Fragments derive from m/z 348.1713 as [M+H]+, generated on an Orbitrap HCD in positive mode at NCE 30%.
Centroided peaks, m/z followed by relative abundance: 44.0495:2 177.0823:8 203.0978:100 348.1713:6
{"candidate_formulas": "C13H23ClFN7O (+1.0 ppm), C18H22FN3O3 (-1.4 ppm), C21H21N3O2 (+1.9 ppm), C19H26NO3P (-2.9 ppm); 26 CHNOPSFCl formulas within 5 ppm", "formula": "C18H22FN3O3", "fragments": "203.0978 C12H12FN2+; 177.0823 C10H10FN2+", "rdbe": "9", "smiles": "Cc1c(C(C)NC(=O)C2(O)CCOCC2)cnn1-c1ccc(F)cc1"}
